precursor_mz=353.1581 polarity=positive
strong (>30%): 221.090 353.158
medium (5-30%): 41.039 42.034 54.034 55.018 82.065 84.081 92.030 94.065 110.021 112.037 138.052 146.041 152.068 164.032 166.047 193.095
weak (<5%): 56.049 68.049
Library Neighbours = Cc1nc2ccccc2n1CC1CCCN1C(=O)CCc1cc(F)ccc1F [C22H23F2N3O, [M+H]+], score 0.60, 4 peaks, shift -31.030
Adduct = [M+H]+
Formula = C17H19F3N4O
Precursor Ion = C17H20F3N4O+
Rdbe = 9
Smiles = FC(F)(F)CN1CCC(N2CC(n3c(C)nc4ccccc43)C2)C1=O
Instrument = Orbitrap ID-X, MSn scans merged into one pseudo-MS2
Collision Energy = NCE 20/30/40/60 merged
